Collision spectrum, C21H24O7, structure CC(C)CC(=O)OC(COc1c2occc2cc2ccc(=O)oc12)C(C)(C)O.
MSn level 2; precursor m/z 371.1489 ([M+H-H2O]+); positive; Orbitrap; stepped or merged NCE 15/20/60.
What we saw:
57.070:15[C4H9+] 67.054:7[C5H7+] 85.065:9[C5H9O+] 89.039:5[C7H5+] 129.034:5 145.029:14 147.044:7 157.029:8[C10H5O2+] 169.123:12[C10H17O2+] 171.044:4[C11H7O2+] 173.024:35[C10H5O3+] 175.039:3[C10H7O3+] 199.075:8 201.018:15[C11H5O4+] 203.034:15[C11H7O4+] 227.071:11[C14H11O3+] 241.086:20[C15H13O3+] 269.081:100[C16H13O4+] 287.092:12[C16H15O5+] 371.149:8[C21H23O6+]
